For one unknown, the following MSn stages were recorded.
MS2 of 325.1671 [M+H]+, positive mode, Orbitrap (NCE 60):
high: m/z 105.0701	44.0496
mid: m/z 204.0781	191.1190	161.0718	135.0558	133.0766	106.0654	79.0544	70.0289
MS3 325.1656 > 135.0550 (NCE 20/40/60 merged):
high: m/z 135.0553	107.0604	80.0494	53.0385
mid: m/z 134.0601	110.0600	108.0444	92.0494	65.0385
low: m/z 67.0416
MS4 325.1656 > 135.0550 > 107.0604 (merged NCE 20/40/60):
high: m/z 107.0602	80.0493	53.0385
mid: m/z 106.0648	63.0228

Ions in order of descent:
C18H21N4O2+ -(C11H14N2O)-> C7H7N2O+ -(CO)-> C6H7N2+
1. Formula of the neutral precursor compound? C18H20N4O2
2. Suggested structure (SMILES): O=C(NCCc1ccccc1)NCCn1cc(-c2ccco2)cn1
